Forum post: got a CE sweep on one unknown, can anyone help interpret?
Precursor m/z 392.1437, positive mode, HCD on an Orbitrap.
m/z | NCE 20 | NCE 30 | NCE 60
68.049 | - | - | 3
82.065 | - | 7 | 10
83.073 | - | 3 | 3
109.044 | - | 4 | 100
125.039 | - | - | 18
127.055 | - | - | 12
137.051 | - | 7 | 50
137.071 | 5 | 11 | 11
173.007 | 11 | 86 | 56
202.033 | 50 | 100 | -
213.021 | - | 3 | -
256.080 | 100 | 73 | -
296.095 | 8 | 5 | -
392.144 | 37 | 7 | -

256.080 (C12H15FNO2S+) dominates at low energy and 109.044 (C7H6F+) at high energy.
1. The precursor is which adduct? [M+H]+
2. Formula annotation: C19H22FN3O3S
3. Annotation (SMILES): O(CC1CCN(S(=O)(=O)c2ccc(F)cc2C)C1)c1ccc(C2CC2)nn1
